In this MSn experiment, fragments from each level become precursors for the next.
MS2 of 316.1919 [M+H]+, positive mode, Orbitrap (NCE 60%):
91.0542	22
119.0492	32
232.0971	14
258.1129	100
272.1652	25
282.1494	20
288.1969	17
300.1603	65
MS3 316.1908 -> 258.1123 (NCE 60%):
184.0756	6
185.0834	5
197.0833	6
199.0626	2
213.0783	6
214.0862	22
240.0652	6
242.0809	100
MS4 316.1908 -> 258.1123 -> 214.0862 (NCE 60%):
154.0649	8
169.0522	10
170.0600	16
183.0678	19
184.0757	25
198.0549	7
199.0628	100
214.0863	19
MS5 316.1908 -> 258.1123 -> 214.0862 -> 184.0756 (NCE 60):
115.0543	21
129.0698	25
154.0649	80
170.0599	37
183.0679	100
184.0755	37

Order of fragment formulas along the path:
C19H26NO3+ -(C4H10)-> C15H16NO3+ -(C2H4O)-> C13H12NO2+ -(CH2O)-> C12H10NO+
Formula	C19H25NO3
Smiles	COc1cc2c(cc1OC)C1=CC(=O)C(CC(C)C)CN1CC2
